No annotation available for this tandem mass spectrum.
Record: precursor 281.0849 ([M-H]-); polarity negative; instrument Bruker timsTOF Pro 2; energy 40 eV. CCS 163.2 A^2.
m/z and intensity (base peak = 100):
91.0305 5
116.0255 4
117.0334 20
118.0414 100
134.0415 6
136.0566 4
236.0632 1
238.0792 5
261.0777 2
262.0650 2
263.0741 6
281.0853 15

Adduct [M-H]- -> M = 281.0849 + 1.0073 = 282.0922 Da
10 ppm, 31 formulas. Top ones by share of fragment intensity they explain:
C15H11FN4O +1.7 ppm, 95%
C12H12F2N4O2 -2.3 ppm, 90%
C10H11F5N4 +6.3 ppm, 89%
C8H8F2N10 +7.2 ppm, 91%
C8H8F2N10 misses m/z 263.0741; C15H11FN4O gets it as C15H8FN4-.
Given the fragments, C15H11FN4O is the most plausible formula (+1.7 ppm; RDBE 12).
Interpretation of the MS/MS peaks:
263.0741 C15H8FN4-, loss of water (H2O)
136.0566 C8H7FN-, loss of C7H3N3O
134.0415 C8H5FN-, loss of C7H5N3O
118.0414 C6H4N3-, loss of C9H6FNO
116.0255 C6H2N3-, loss of C9H8FNO
Fragment-to-structure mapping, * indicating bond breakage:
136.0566 *N1CCc2ccc(F)cc21
134.0415 *N1CCc2ccc(F)cc21
118.0414 *c1ccnc2nc[nH]c12
116.0255 *c1ccnc2nc[nH]c12
Our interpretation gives 6-fluoro-1-{3H-imidazo[4,5-b]pyridine-7-carbonyl}-2,3-dihydro-1H-indole (C15H11FN4O): O=C(c1ccnc2nc[nH]c12)N1CCc2ccc(F)cc21
